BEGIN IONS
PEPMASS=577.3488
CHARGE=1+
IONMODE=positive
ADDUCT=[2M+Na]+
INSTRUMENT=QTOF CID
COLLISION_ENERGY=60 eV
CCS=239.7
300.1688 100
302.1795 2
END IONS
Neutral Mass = 277.1790
Formula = C15H23N3O2
